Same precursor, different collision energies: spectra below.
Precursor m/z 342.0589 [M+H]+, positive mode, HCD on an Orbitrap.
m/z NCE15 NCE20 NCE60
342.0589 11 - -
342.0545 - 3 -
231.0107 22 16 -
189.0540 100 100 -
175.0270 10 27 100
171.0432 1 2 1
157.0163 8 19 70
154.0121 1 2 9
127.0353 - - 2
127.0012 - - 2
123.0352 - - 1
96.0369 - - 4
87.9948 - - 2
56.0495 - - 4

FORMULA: C13H13ClFN5OS
SMILES: Cc1c(Cl)c(C(=O)NNC(=S)Nc2ccc(F)cc2)nn1C
